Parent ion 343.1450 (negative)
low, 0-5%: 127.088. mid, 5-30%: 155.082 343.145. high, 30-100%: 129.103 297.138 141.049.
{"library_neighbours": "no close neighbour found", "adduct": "[M+HCOO]-", "formula": "C13H22N4O2S", "neutral_losses": "CH2O2 (formic acid from the adduct) to 297.138", "name": "2-({[(2-ethyl-1,3-thiazol-4-yl)methyl]carbamoyl}amino)-N-(2-methylpropyl)acetamide", "smiles": "CCc1nc(CNC(=O)NCC(=O)NCC(C)C)cs1", "instrument": "Bruker timsTOF Pro 2", "collision_energy": "stepped 20/40/60 eV", "ccs": "185.8"}
